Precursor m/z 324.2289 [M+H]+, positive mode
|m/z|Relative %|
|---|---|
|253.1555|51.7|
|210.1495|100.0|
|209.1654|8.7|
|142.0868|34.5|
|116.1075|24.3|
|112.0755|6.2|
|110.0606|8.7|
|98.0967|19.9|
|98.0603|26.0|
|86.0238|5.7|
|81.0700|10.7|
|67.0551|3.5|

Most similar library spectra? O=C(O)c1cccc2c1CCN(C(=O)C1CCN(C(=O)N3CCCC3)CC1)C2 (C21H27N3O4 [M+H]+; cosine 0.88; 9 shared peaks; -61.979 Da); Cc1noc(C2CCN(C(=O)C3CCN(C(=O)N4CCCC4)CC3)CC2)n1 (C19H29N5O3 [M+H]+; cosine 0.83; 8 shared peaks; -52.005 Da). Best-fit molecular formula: C17H29N3O3. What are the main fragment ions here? 253.1555 C13H21N2O3+; 210.1495 C12H20NO2+; 142.0868 C7H12NO2+; 116.1075 C6H14NO+; 110.0606 C6H8NO+; 98.0967 C6H12N+; 98.0603 C5H8NO+; 81.0700 C6H9+. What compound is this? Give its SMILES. CCC1CN(C(=O)C2CCN(C(=O)N3CCCC3)CC2)CC1O. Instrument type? Bruker timsTOF Pro 2. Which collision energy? 40 eV. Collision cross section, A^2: 180.5.
